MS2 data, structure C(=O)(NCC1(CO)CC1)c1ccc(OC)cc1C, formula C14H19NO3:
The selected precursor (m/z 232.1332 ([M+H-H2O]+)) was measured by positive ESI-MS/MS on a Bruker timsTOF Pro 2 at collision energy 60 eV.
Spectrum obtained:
149.060 / 5.4; 121.065 / 28.6
106.041 / 16.2; 105.034 / 5.7
91.054 / 100.0; 78.046 / 71.8
77.039 / 65.9; 65.039 / 16.9
CCS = 151.7
